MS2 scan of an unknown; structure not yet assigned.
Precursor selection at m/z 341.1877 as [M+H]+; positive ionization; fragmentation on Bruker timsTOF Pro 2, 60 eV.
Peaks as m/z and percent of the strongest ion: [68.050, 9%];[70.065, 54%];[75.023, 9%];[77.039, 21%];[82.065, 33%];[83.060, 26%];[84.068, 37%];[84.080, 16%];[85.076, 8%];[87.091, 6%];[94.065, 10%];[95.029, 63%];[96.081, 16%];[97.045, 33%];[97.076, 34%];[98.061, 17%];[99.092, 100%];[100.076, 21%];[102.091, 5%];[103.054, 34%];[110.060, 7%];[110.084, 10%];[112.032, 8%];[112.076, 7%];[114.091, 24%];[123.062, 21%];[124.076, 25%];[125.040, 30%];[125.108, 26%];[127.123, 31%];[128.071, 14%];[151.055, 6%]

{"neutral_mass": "340.1798", "precursor_ion": "C17H26FN2O4+", "fragments": "103.054 C8H7+; 99.092 C5H11N2+; 97.076 C5H9N2+; 97.045 C6H6F+; 95.029 C6H4F+; 84.068 C4H8N2+; 82.065 C5H8N+; 70.065 C4H8N+", "formula": "C17H25FN2O4", "rdbe": "6", "groups": "amide, alcohol, methoxy, tertiary amine, benzene ring, piperazine, aryl fluoride", "smiles": "COCCC(=O)N1CCN(CC(O)COc2ccc(F)cc2)CC1", "name": "1-{4-[3-(4-fluorophenoxy)-2-hydroxypropyl]piperazin-1-yl}-3-methoxypropan-1-one"}
